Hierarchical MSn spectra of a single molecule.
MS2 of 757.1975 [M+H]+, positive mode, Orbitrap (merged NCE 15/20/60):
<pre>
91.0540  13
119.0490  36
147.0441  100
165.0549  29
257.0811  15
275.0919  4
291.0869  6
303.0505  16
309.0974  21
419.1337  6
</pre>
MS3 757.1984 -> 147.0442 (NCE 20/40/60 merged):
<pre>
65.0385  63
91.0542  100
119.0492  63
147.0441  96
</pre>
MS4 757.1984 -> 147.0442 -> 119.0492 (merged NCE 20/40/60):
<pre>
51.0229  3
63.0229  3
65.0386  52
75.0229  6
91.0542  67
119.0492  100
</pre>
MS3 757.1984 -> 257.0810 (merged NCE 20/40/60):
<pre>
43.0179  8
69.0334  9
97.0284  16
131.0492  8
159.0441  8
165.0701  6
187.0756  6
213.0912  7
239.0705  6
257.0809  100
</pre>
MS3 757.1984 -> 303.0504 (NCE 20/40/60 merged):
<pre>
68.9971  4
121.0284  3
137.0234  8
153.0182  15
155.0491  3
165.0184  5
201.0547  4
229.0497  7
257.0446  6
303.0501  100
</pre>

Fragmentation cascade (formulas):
C36H37O18+ -(C27H30O16)-> C9H7O2+ -(CO)-> C8H7O+
C36H37O18+ -(C21H24O14)-> C15H13O4+
C36H37O18+ -(C21H26O11)-> C15H11O7+
Q: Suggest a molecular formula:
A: C36H36O18
Q: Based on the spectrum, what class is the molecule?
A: Phenylpropanoids and polyketides > Flavonoids > Flavonoid glycosides
Q: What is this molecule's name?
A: Variabiloside E
Q: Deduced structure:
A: CC1OC(OCC2OC(Oc3c(-c4ccc(O)c(O)c4)oc4cc(O)cc(O)c4c3=O)C(O)C(O)C2OC(=O)C=Cc2ccc(O)cc2)C(O)C(O)C1O
Q: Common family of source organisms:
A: Rubiaceae
